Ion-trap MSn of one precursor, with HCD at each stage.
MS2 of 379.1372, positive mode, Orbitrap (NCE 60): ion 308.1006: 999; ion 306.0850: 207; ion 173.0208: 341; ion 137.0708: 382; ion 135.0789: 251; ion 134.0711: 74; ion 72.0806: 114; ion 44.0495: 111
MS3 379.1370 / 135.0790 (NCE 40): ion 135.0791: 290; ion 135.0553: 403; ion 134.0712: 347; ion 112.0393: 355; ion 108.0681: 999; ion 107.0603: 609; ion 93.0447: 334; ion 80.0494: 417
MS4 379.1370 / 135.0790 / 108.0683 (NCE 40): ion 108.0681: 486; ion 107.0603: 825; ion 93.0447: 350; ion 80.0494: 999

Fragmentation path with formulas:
C18H18F3N4O2+, minus C11H9F3NO2 gives C7H9N3+, minus CHN gives C6H8N2+
{"adduct": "[M+H]+", "formula": "C18H17F3N4O2", "name": "N-[6-(3-ethyl-2-oxoimidazolidin-1-yl)pyridin-3-yl]-4-(trifluoromethyl)benzamide", "smiles": "CCN1CCN(c2ccc(NC(=O)c3ccc(C(F)(F)F)cc3)cn2)C1=O"}
